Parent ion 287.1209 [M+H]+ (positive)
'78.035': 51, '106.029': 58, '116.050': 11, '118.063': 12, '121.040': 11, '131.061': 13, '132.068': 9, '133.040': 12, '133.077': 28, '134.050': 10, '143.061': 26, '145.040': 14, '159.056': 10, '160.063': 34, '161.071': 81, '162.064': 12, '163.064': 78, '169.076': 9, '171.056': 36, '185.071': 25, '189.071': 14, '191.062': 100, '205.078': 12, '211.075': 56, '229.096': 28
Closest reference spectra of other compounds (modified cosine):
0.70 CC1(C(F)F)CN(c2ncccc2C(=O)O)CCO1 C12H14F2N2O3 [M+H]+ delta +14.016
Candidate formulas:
C8H22N4O3S2 (+1.0 ppm), C13H16F2N2O3 (+2.5 ppm), C10H23ClN2O3S (+6.4 ppm), C14H23O2PS (-7.0 ppm), C13H19ClF4 (+8.7 ppm); 30 CHNOPSFCl formulas within 10 ppm
What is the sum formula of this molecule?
C13H16F2N2O3
Precursor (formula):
C13H17F2N2O3+
Label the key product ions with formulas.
191.062 C10H8FN2O+; 171.056 C10H7N2O+; 161.071 C9H9N2O+; 160.063 C9H8N2O+; 106.029 C6H4NO+
Best-matching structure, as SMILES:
CC1CN(c2ncccc2C(=O)O)CC(C)(C(F)F)O1
Library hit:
2-[2-(difluoromethyl)-2,6-dimethylmorpholin-4-yl]pyridine-3-carboxylic acid
Instrument:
Bruker timsTOF Pro 2
Which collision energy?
40 eV
CCS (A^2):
158.9
